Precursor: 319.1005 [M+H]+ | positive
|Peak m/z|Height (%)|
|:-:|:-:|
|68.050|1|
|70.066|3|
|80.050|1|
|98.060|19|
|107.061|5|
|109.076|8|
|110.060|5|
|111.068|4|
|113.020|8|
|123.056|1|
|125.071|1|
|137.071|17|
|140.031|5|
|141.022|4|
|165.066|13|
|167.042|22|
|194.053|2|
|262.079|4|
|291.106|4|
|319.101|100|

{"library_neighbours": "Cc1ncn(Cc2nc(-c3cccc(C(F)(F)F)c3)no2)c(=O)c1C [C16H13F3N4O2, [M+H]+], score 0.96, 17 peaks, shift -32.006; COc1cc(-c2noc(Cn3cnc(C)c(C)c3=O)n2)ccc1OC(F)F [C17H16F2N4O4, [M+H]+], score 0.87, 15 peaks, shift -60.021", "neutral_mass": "318.0928", "formula": "C15H12F2N4O2", "smiles": "Cc1ncn(Cc2nc(-c3ccc(F)c(F)c3)no2)c(=O)c1C", "instrument": "Bruker timsTOF Pro 2", "collision_energy": "20/40/60 eV combined", "ccs": "178.2"}
